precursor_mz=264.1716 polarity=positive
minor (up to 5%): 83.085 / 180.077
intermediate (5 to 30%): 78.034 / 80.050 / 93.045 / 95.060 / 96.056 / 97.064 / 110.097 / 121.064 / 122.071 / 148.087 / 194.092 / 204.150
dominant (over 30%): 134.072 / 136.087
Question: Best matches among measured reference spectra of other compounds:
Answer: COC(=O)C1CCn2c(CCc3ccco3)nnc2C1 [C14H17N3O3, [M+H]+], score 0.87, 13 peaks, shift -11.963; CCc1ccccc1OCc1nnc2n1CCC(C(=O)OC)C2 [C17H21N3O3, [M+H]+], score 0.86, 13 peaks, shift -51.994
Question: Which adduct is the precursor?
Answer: [M+H]+
Question: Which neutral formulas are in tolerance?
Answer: C11H22FN3O3 (-0.7 ppm), C13H26ClNO2 (-3.4 ppm), C14H21N3O2 (+3.6 ppm), C9H22ClN7 (+6.8 ppm), C11H25N3O2S (-9.2 ppm); 8 CHNOPSFCl formulas within 10 ppm
Question: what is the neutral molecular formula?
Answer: C14H21N3O2
Question: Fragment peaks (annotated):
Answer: 204.150 C12H18N3+, 136.087 C7H10N3+, 134.072 C7H8N3+, 122.071 C6H8N3+, 93.045 C5H5N2+
Question: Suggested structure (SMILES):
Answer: COC(=O)C1CCn2c(CC3CCCC3)nnc2C1
Question: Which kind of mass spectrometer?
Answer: Bruker timsTOF Pro 2
Question: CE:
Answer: 60 eV
Question: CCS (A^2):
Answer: 162.8
